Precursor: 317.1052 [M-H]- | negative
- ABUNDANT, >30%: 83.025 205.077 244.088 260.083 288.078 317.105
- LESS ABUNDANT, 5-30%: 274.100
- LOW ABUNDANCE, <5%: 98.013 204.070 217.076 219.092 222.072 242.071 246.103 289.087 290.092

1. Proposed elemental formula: C18H14N4O2
2. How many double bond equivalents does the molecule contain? 14
3. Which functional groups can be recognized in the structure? amide; lactam; benzene ring; pyridine
4. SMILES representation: c1ccc2c(C(=O)N3CNC(=O)C3)cc(-c3cccnc3)nc2c1
5. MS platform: Bruker timsTOF Pro 2
6. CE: 20/40/60 eV combined
7. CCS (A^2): 185.4
